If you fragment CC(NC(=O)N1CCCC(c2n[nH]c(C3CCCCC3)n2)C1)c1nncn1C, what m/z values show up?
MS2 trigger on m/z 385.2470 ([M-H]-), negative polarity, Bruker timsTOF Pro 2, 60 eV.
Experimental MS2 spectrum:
233.177 : 100 = C13H21N4-
231.162 : 4 = C13H19N4-
176.118 : 3 = C10H14N3-
164.119 : 38 = C9H14N3-
163.111 : 8
